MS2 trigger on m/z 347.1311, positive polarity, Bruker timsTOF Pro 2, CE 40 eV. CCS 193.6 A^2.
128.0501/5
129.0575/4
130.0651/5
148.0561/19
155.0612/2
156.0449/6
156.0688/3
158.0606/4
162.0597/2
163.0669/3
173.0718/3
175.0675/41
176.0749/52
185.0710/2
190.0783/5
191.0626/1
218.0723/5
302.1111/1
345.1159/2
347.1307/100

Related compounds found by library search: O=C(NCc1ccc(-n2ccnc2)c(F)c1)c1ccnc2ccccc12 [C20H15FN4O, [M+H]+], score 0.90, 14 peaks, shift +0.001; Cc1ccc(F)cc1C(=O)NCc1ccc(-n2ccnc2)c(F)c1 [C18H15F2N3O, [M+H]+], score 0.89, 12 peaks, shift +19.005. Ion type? [M+H]+. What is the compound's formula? C20H15FN4O. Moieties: amide, benzene ring, pyridine, imidazole, aryl fluoride. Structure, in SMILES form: O=C(NCc1ccc(-n2ccnc2)c(F)c1)c1cncc2ccccc12. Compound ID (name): N-{[3-fluoro-4-(1H-imidazol-1-yl)phenyl]methyl}isoquinoline-4-carboxamide.
